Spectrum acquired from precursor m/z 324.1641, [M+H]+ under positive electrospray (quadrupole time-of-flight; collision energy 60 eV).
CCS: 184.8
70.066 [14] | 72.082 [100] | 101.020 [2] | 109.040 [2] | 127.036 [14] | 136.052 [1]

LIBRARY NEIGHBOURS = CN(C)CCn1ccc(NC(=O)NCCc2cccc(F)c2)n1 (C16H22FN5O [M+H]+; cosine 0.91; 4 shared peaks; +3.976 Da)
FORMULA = C15H19F2N5O
FRAGMENTS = 127.036 C7H5F2+, 72.082 C4H10N+, 70.066 C4H8N+
RDBE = 8
SMILES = CN(C)CCn1cc(NC(=O)NCc2cc(F)ccc2F)cn1
